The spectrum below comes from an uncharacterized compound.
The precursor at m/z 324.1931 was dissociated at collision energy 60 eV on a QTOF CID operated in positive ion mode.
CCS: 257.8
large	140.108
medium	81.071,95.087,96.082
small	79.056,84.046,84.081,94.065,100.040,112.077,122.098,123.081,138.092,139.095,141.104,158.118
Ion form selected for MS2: [M+H]+. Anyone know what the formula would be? C16H25N3O4. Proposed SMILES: CC(C)c1noc(CCC(=O)N2CCCCC2CCC(=O)O)n1.
